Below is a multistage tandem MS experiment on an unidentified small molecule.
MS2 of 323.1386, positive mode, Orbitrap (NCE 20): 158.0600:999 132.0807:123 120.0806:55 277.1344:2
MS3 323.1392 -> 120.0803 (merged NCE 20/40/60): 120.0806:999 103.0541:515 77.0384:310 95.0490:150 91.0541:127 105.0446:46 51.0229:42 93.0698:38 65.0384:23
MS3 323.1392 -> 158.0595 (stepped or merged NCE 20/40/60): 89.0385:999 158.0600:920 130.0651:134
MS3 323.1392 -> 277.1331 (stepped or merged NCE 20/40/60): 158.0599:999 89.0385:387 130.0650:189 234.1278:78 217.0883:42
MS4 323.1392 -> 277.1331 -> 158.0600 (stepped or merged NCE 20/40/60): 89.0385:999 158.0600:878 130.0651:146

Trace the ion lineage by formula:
C19H19N2O3+ -(C11H9NO3)-> C8H10N+
C19H19N2O3+ -(C9H11NO2)-> C10H8NO+
C19H19N2O3+ -(CH2O2)-> C18H17N2O+ -(C8H9N)-> C10H8NO+
{"adduct": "[M+H]+", "formula": "C19H18N2O3", "smiles": "C(Cc1ccccc1)(NC(=O)c1cc2ccccc2n1C)C(=O)O", "name": "EiM08-36801"}
